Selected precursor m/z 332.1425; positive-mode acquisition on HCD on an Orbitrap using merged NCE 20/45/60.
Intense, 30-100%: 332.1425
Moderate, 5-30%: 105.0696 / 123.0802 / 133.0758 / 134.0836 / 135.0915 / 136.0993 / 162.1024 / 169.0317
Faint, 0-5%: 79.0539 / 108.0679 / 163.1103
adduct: [M+H]+
neutral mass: 331.1354
formula: C17H21N3O2S
rdbe: 9
smiles: Cc1ccc(C)c(S(=O)(=O)N2CCn3nc4c(c3C2)CCC4)c1
